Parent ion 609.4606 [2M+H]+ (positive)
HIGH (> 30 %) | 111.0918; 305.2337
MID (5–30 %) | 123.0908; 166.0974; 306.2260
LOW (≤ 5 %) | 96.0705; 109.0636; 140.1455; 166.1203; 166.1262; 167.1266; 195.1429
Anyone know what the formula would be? C17H28N4O
Can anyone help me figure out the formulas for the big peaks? 305.2337 C17H29N4O+, 166.0974 C8H12N3O+, 111.0918 C6H11N2+
functional_groups: urea, pyrrolidine, pyrazole
Please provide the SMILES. CCc1nn(C)cc1CNC(=O)N1CC(C)C2CCCCC21
Which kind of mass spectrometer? Bruker timsTOF Pro 2
Collision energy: 40 eV
CCS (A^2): 261.1
